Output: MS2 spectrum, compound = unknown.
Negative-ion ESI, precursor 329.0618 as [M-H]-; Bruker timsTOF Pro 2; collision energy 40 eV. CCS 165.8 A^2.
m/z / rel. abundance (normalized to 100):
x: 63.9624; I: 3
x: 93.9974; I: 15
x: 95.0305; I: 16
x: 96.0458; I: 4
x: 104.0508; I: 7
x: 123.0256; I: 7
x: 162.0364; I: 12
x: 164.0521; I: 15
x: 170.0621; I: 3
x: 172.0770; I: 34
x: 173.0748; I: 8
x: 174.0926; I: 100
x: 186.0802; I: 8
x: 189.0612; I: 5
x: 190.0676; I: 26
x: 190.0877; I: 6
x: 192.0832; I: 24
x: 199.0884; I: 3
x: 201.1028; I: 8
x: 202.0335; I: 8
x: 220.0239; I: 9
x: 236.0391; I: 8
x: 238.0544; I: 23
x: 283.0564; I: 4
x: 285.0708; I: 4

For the [M-H]- case the neutral comes to 329.0618 + 1.0073 = 330.0691 Da.
Mass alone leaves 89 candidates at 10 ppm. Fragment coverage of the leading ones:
C12H13F2N4O3P -0.8 ppm, 97%
C13H15FN2O5S +1.5 ppm, 100%
C9H20ClN4O3PS +2.6 ppm, 100%
C14H17ClFN2O2P -2.9 ppm, 99%
C8H16ClFN6O3S +4.1 ppm, 100%
Tied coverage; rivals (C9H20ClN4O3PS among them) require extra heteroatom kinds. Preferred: C13H15FN2O5S, +1.5 ppm, RDBE 7.
Fragment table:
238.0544 C11H12NO3S-, loss of C2H2FNO2
192.0832 C11H11FNO-, loss of C2H3NO4S
190.0676 C11H9FNO-, loss of C2H5NO4S
174.0926 C11H12NO-, loss of C2H2FNO4S
172.0770 C11H10NO-, loss of C2H4FNO4S
The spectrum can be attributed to 1-[4-fluoro-3-(methylsulfamoyl)benzoyl]pyrrolidine-2-carboxylic acid, C13H15FN2O5S, CNS(=O)(=O)c1cc(C(=O)N2CCCC2C(=O)O)ccc1F.
